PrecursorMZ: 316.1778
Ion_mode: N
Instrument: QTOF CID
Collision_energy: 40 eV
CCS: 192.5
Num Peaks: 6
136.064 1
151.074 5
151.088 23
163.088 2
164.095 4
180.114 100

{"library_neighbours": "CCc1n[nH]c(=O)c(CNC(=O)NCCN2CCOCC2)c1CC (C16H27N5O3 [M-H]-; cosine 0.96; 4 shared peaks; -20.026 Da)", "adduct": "[M-H]-", "neutral_mass": "317.1852", "candidate_formulas": "C16H23N5O2 (-0.3 ppm), C8H25ClFN9O (-1.2 ppm), C15H27NO6 (+3.9 ppm); 14 CHNOPSFCl formulas within 10 ppm", "formula": "C16H23N5O2", "fragments": "180.114 C9H14N3O-; 151.088 C8H11N2O-", "name": "1-[(5,6-diethyl-3-oxo-2,3-dihydropyridazin-4-yl)methyl]-3-[2-(1H-pyrrol-1-yl)ethyl]urea", "smiles": "CCc1n[nH]c(=O)c(CNC(=O)NCCn2cccc2)c1CC"}
